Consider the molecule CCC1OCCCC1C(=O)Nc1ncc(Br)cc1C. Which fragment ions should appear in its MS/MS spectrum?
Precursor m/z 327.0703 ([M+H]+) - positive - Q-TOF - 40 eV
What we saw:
71.049 (56), 90.035 (31), 91.042 (29), 95.086 (128), 113.097 (57), 169.960 (475), 186.987 (409), 212.966 (999), 251.019 (44), 281.028 (29)
CCS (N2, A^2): 166.3
